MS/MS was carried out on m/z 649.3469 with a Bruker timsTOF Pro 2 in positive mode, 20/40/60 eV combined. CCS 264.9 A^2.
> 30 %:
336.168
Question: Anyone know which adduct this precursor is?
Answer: [2M+Na]+
Question: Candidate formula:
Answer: C18H23N3O2
Question: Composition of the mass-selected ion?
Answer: C36H46N6NaO4+
Question: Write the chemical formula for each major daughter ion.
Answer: 336.168 C18H23N3NaO2+
